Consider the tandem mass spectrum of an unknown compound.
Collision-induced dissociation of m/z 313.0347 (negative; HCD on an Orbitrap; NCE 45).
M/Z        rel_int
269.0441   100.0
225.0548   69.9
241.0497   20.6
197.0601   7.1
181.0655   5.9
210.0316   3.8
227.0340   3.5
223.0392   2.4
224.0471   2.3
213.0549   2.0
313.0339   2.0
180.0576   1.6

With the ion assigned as [M-H]-, the free molecule has mass 313.0347 + 1.0073 = 314.0420.
Candidate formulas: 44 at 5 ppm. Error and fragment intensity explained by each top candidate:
C14H12F2O4S -1.5 ppm, 99%
C16H10O7 -2.2 ppm, 100%
C6H14ClF3N4O3S -2.4 ppm, 99%
Fragment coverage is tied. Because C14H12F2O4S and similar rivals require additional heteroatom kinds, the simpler C16H10O7 is chosen (-2.2 ppm; RDBE 12).
Candidate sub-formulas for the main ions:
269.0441 C15H9O5-, loss of carbon dioxide (CO2)
241.0497 C14H9O4-, loss of C2O3
225.0548 C14H9O3-, loss of C2O4
210.0316 C13H6O3-, loss of C3H3O4
197.0601 C13H9O2-, loss of C3O5
Structure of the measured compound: Endocrocin, C16H10O7, Cc1cc2c(c(O)c1C(=O)O)C(=O)c1c(O)cc(O)cc1C2=O.
